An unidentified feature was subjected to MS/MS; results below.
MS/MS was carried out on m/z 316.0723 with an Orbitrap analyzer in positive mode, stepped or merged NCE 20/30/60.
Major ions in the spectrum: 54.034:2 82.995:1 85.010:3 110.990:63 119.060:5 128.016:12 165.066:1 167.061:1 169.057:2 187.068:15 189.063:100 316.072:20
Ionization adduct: [M+H]+. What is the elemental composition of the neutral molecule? C13H12F3N3OS. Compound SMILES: Cc1cc(C(F)(F)F)nc(CCNC(=O)c2ccsc2)n1.
